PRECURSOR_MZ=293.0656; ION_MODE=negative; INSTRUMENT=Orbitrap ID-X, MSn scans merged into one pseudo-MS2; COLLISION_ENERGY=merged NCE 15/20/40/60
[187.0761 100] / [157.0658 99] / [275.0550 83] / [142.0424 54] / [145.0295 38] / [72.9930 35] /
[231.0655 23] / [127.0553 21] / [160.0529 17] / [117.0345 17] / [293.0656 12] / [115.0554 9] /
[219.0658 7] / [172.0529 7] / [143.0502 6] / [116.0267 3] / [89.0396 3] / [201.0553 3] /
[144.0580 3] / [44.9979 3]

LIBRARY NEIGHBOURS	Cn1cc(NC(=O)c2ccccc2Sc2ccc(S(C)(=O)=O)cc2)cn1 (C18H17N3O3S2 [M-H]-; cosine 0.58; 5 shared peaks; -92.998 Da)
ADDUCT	[M-H]-
CANDIDATE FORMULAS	C8H15N4O6P (-0.2 ppm), C14H14O7 (-3.7 ppm), C10H10F4N4O2 (-3.8 ppm); 24 CHNOPSFCl formulas within 5 ppm
FORMULA	C14H14O7
FRAGMENTS	275.0550 C14H11O6-, 187.0761 C12H11O2-, 145.0295 C9H5O2-, 142.0424 C10H6O-, 72.9930 C2HO3-
CLASS	Isocoumarins and derivatives
NAME	3-(6,8-Dimethoxy-1-oxoisochromen-3-yl)-2-hydroxypropanoic acid
SMILES	C(O)(Cc1cc2cc(OC)cc(OC)c2c(=O)o1)C(=O)O
